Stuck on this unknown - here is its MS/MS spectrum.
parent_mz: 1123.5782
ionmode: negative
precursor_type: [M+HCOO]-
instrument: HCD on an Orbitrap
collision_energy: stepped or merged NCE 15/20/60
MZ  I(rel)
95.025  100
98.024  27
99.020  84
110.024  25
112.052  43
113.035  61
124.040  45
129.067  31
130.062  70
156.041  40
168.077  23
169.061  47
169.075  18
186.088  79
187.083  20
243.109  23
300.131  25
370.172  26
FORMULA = C51H82N8O17
NP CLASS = Amino acids and Peptides; Oligopeptides
NAME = Pneumocandin A0
SMILES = CCC(C)CC(C)CCCCCCCCC(=O)NC1CC(O)C(O)NC(=O)C2C(O)C(C)CN2C(=O)C(C(O)CC(N)=O)NC(=O)C(C(O)C(O)c2ccc(O)cc2)NC(=O)C2CC(O)CN2C(=O)C(C(C)O)NC1=O
REPORTED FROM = Glarea lozoyensis
